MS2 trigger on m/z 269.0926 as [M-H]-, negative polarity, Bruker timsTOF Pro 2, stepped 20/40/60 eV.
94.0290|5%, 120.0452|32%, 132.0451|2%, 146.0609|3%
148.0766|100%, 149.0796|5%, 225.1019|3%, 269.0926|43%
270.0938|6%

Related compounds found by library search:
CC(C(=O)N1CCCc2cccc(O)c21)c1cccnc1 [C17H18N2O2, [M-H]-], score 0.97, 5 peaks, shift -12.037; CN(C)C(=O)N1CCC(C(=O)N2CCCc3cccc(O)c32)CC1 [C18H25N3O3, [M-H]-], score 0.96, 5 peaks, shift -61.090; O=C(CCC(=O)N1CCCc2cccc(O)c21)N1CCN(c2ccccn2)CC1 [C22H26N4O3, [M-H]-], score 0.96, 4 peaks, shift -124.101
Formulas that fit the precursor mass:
C12H18ClF3O (+0.2 ppm), C15H14N2O3 (-2.1 ppm), C8H20ClN4O2P (-5.0 ppm), C12H24Cl2S (+8.5 ppm); 28 CHNOPSFCl formulas within 10 ppm
Deduce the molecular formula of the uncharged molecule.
C15H14N2O3
Exercise: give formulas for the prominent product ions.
225.1019 C14H13N2O-; 148.0766 C9H10NO-; 120.0452 C7H6NO-; 94.0290 C5H4NO-
Compound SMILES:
O=C(c1ncccc1O)N1CCCc2cccc(O)c21
